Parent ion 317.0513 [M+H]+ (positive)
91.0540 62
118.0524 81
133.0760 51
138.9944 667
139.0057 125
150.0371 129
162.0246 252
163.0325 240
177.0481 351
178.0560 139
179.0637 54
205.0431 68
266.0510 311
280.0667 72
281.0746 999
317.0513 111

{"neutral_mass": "316.0437", "formula": "C16H13ClN2OS", "fragments": "281.0746 C16H13N2OS+; 280.0667 C16H12N2OS+; 266.0510 C15H10N2OS+; 178.0560 C9H10N2S+; 177.0481 C9H9N2S+; 163.0325 C8H7N2S+; 162.0246 C8H6N2S+; 138.9944 C7H4ClO+", "smiles": "Cc1cc(C)c2c(N)c(C(=O)c3cccc(Cl)c3)sc2n1", "instrument": "Orbitrap ID-X", "collision_energy": "NCE 60%"}
